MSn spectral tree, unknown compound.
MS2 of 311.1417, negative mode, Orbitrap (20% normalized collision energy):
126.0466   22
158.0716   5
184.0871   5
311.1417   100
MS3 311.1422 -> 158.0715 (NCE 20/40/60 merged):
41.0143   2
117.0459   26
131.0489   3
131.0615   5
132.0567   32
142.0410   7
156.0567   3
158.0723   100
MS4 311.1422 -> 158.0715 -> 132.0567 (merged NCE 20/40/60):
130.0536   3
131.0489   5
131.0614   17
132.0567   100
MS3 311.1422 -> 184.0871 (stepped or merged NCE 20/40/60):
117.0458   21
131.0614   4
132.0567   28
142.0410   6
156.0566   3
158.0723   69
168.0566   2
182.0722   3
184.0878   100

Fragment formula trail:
C16H16FN6- -(C7H8FN3)-> C9H8N3- -(C2H2)-> C7H6N3-
C16H16FN6- -(C5H6FN3)-> C11H10N3-
ADDUCT	[M-H]-
FORMULA	C16H17FN6
SMILES	Cc1ncnc(N2CCN(c3nc4ccccc4[nH]3)CC2)c1F
